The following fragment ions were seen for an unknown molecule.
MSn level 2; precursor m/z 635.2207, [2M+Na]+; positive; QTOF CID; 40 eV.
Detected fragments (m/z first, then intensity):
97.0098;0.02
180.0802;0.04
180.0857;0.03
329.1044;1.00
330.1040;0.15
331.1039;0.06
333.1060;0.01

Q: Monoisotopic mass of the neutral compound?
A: 306.1150
Q: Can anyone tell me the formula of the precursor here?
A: C28H36N8NaO4S2+
Q: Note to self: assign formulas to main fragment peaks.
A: 329.1044 C14H18N4NaO2S+
Q: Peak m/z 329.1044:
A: C14H18N4NaO2S+
Q: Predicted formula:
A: C14H18N4O2S
Q: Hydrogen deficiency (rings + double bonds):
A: 8
Q: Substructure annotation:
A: ester; methoxy; tertiary amine; piperidine; thiophene
Q: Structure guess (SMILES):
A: COC(=O)c1cn(C2CCN(Cc3cccs3)CC2)nn1
